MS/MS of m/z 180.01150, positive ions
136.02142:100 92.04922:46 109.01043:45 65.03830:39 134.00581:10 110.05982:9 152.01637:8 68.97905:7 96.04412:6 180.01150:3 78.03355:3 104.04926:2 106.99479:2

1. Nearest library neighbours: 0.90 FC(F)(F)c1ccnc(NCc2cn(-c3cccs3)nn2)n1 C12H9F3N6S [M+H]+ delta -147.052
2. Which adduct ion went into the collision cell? [M+H]+
3. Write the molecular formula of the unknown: C8H5NO2S
4. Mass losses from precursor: CO (carbon monoxide) to 152.01637, CO2 (carbon dioxide) to 136.02142, CH2O2 (formic acid (or H2O + CO)) to 134.00581
5. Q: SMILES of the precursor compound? O=C(O)c1cc2cccnc2s1
6. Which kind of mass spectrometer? Orbitrap ID-X
7. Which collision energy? 60% (normalized)
